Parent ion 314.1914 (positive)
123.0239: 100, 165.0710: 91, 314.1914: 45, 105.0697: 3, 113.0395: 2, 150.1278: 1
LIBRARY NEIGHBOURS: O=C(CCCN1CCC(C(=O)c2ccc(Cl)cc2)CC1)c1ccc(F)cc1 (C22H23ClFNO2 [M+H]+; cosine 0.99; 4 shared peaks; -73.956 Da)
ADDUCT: [M+H]+
NEUTRAL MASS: 313.1842
FORMULA: C20H24FNO
FRAGMENTS: 165.0710 C10H10FO+, 123.0239 C7H4FO+
SMILES: CCN(CCCC(=O)c1ccc(F)cc1)CCc1ccccc1
INSTRUMENT: Orbitrap ID-X
COLLISION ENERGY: NCE 20/30/60 merged
